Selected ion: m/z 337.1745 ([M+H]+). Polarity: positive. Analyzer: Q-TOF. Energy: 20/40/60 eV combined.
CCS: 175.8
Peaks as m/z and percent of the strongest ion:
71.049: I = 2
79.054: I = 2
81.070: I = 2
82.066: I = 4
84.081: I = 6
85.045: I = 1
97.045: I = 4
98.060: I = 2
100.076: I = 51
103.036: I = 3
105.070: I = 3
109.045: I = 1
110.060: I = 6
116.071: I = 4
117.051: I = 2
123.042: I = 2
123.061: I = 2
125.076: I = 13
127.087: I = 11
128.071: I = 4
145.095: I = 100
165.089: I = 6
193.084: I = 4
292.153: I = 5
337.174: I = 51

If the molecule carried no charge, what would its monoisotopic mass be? 336.1661
Precursor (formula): C15H24F3N2O3+
Product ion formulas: 127.087 C6H11N2O+; 125.076 C8H10F+; 100.076 C5H10NO+
m/z 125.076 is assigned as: C8H10F+
Neutral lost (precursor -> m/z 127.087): C9H13F3O2
Which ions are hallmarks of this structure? 84.081 = tetrahydropyridinium (piperidine type)
Empirical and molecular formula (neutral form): C15H23F3N2O3
IHD? 4
Substructure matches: amide; alcohol; piperidine; trifluoromethyl
Any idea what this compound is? 3-hydroxy-1-{2-[4-(trifluoromethyl)cyclohexyl]acetyl}piperidine-3-carboxamide
Report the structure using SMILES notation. NC(=O)C1(O)CCCN(C(=O)CC2CCC(C(F)(F)F)CC2)C1
